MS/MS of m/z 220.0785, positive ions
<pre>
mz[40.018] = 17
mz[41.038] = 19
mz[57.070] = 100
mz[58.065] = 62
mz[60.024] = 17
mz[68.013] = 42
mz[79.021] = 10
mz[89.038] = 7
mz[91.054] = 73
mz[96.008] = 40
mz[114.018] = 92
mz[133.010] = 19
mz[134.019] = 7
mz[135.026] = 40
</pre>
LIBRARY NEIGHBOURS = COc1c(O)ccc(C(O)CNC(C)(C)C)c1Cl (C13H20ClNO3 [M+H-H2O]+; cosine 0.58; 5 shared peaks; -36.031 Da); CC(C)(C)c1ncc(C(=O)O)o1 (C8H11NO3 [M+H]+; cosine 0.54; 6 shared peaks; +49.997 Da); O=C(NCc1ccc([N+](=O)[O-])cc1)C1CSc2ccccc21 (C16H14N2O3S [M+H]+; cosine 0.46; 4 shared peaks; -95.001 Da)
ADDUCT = [M+H]+
CANDIDATE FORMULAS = C9H11F2NO3 (+2.4 ppm), C12H13NOS (-2.6 ppm), C6H12F3NO4 (-2.8 ppm), C5H10FN7S (+4.5 ppm); 5 CHNOPSFCl formulas within 5 ppm
FORMULA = C9H11F2NO3
SMILES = CC(C)(C)c1nc(C(F)F)c(C(=O)O)o1
INSTRUMENT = Orbitrap ID-X
COLLISION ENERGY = NCE 60%
